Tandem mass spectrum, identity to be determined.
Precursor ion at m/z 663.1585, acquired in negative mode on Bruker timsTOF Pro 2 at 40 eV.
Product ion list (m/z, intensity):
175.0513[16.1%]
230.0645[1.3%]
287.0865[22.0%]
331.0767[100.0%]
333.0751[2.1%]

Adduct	[2M-H]-
Neutral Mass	332.0831
Precursor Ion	C32H31N4O8S2-
Formula	C16H16N2O4S
Groups	carboxylic acid; amide; benzene ring; thiophene
Smiles	c1(C)sc(C(=O)Nc2cccc(C(=O)NCC(=O)O)c2)cc1C
Name	2-{[3-(4,5-dimethylthiophene-2-amido)phenyl]formamido}acetic acid
